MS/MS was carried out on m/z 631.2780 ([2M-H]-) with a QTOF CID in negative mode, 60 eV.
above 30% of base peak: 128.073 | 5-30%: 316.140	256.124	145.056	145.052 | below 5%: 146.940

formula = C17H20N2O4
fragments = 128.073 C6H10NO2-
groups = carboxylic acid; amide; methoxy; benzene ring; indole; pyrrolidine
smiles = COc1ccc2[nH]cc(CC(=O)N3CCC(C)(C(=O)O)C3)c2c1
